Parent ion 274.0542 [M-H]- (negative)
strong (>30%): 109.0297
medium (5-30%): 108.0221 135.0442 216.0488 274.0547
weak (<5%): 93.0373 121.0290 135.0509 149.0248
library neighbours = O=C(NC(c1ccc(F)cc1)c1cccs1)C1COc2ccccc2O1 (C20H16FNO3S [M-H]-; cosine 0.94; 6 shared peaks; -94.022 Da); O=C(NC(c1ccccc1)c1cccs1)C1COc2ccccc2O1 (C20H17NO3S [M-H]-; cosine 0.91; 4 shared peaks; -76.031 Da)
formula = C14H13NO3S
fragments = 216.0488 C12H10NOS-; 135.0442 C8H7O2-; 121.0290 C7H5O2-; 109.0297 C6H5O2-; 108.0221 C6H4O2-
smiles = O=C(NCc1cccs1)C1COc2ccccc2O1
instrument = Bruker timsTOF Pro 2
collision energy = 20/40/60 eV combined
ccs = 164.7
